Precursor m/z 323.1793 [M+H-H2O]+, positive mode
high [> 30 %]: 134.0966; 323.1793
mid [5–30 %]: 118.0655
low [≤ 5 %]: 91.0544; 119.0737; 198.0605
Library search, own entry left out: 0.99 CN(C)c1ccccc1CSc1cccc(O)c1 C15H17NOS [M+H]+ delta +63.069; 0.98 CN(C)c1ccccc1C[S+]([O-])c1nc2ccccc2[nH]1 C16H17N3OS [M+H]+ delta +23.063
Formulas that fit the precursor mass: C10H28N8OS2 (-0.5 ppm), C17H28N2O3S (+1.5 ppm), C12H23F3N6O2 (-2.6 ppm), C15H33O4PS (-3.3 ppm), C13H27F2N4O2P (-4.1 ppm); 40 CHNOPSFCl formulas within 10 ppm
Formula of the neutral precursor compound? C17H28N2O3S
PRECURSOR_FORMULA: C17H27N2O2S+
Key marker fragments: 91.0544 = benzyl/tropylium
Chemical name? 4-({[1-(1-hydroxycyclohexyl)ethyl]amino}methyl)-N,N-dimethylbenzene-1-sulfonamide
Annotated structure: CC(NCc1ccc(S(=O)(=O)N(C)C)cc1)C1(O)CCCCC1
MS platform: Bruker timsTOF Pro 2
CE: 20/40/60 eV combined
Collision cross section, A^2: 186.2
